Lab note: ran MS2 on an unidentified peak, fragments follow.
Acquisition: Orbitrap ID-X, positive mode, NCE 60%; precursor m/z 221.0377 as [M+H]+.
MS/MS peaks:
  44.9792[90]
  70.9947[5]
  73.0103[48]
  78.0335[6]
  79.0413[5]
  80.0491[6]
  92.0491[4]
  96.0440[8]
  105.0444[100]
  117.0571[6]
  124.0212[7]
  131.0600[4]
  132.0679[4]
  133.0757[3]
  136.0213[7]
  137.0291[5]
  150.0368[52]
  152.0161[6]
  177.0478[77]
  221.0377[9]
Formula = C10H8N2O2S
Smiles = c1(-c2cccnc2)nc(C)c(C(=O)O)s1
